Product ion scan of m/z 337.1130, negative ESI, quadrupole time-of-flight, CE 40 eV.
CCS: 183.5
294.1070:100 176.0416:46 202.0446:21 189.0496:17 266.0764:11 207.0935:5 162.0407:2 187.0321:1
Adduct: [M-H]-. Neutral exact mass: 338.1201. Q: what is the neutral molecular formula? C18H18N4OS. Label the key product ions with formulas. 294.1070 C17H16N3S-; 266.0764 C15H12N3S-; 202.0446 C10H8N3S-; 189.0496 C10H9N2S-; 176.0416 C9H8N2S-. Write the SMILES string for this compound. NC(=O)C(Nc1ncnc2sc3c(c12)CCCC3)c1ccccc1.
